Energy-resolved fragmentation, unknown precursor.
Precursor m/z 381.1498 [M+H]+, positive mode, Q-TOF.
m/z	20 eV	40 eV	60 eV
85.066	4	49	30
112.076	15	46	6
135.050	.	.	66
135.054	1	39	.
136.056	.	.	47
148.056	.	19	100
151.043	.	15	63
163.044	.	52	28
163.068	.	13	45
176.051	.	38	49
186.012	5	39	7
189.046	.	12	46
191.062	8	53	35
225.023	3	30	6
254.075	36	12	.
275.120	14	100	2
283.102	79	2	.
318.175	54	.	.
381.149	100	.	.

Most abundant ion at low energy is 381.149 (C18H23ClFN4O2+); at high energy it is 148.056 (C9H7FN+).
Which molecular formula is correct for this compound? C18H22ClFN4O2. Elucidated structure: CC(C)CN(C(=O)c1cn(CC2CCOC2)nn1)c1ccc(F)c(Cl)c1.
